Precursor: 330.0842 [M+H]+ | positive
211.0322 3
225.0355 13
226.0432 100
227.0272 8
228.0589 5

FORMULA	C15H15N5S2
PRECURSOR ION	C15H16N5S2+
FRAGMENTS	228.0589 C12H10N3S+; 226.0432 C12H8N3S+; 225.0355 C12H7N3S+
SMILES	c1(-c2ccccc2)csc2ncnc(NNC(=S)NCC)c12
INSTRUMENT	Orbitrap ID-X
COLLISION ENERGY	60% (normalized)
